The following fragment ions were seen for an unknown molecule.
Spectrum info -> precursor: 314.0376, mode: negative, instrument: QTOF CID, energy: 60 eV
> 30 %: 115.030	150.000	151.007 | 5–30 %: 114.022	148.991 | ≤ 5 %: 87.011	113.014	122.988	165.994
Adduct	[M-H]-
Precursor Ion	C12H13ClN3O3S-
Fragments	151.007 C7H4ClN2-; 148.991 C7H2ClN2-; 115.030 C7H3N2-
Formula	C12H14ClN3O3S
Rdbe	7
Smiles	C=CC(COC)NS(=O)(=O)c1c[nH]c2ncc(Cl)cc12
